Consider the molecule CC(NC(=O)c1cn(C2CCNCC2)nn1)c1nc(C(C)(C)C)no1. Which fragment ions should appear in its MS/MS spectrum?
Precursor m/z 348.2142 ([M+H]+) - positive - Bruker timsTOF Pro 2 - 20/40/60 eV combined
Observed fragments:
- Strong [over 30%]: 84.0816 [C5H10N+]; 348.2152 [C16H26N7O2+]
- Medium [5 to 30%]: 82.0658 [C5H8N+]; 151.0877 [C8H11N2O+]; 265.1415 [C11H17N6O2+]
- Weak [up to 5%]: 222.1353 [C10H16N5O+]; 237.1349
